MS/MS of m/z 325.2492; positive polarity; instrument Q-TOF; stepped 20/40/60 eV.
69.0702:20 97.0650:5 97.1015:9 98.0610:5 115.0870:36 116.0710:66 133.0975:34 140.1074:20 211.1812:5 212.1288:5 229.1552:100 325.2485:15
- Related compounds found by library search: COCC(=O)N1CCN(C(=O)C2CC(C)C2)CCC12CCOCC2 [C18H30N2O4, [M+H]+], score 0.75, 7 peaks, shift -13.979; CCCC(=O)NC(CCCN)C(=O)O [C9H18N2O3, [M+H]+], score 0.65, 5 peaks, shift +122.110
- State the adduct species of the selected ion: [M+H]+
- Mass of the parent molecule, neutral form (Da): 324.2413
- Identify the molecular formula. C18H32N2O3
- Suggested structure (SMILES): CC1CCCC(OC(C)C(=O)NCCNC(=O)C2CCCC2)C1
